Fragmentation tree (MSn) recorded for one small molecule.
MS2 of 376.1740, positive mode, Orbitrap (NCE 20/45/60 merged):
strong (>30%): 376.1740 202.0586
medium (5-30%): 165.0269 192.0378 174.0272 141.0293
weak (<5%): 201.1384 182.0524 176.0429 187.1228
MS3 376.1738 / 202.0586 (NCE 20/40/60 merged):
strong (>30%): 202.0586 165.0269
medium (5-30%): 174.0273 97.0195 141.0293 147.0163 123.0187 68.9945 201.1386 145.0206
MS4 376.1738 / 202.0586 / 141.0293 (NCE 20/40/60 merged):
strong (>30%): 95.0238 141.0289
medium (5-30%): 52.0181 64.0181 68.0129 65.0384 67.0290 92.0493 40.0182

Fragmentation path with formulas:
C19H21F3N5+, minus C11H14N2 gives C8H7F3N3+
Question: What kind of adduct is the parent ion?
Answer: [M+H]+
Question: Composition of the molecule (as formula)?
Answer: C19H20F3N5
Question: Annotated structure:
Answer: CC(C)(C)c1nc2ccccc2n1C1CN(c2nccc(C(F)(F)F)n2)C1
